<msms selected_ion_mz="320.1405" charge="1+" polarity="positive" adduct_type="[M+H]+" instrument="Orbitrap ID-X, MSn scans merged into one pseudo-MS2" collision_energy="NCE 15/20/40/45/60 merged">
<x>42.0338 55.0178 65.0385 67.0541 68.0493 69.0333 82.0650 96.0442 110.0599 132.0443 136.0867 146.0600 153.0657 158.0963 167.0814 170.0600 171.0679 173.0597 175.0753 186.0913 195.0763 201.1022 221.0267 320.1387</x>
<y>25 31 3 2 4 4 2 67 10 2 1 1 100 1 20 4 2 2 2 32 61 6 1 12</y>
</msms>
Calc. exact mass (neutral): 319.1332
Elemental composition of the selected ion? C16H19FN3O3+
Assigned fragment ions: 195.0763 C9H11N2O3+, 167.0814 C8H11N2O2+, 153.0657 C7H9N2O2+, 55.0178 C3H3O+, 42.0338 C2H4N+
Looking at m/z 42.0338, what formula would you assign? C2H4N+
Which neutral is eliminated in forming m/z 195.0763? C7H8FN
Proposed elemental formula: C16H18FN3O3
What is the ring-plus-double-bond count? 9
What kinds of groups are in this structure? amide; benzene ring; pyrimidine; aryl fluoride
Candidate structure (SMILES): Cc1ccc(NC(=O)CCc2c(C)[nH]c(=O)n(C)c2=O)cc1F
